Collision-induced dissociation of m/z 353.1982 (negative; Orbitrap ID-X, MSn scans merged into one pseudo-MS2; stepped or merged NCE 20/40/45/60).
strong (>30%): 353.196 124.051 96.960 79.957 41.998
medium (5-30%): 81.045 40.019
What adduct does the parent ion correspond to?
[M-H]-
What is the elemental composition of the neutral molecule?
C20H26N4O2
Fragment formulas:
81.045 C4H5N2-; 41.998 CNO-; 40.019 C2H2N-
Common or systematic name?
1-(3-METHYL-1H-PYRAZOLE-5-CARBONYL)-4-PHENYL-3-(PYRROLIDIN-1-YL)PIPERIDIN-4-OL
Structure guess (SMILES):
C1(N2CCCC2)CN(C(=O)c2cc(C)[nH]n2)CCC1(O)c1ccccc1
